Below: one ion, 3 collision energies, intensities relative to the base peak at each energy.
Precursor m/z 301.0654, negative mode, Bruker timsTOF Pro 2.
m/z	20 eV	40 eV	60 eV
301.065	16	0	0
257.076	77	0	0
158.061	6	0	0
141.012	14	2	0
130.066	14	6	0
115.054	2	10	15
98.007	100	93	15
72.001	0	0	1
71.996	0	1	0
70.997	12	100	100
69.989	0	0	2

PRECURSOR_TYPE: [M-H]-. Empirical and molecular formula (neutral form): C15H14N2O3S. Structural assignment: s1cnc(C)c1C(=O)NC1CC(C(=O)O)c2ccccc21.
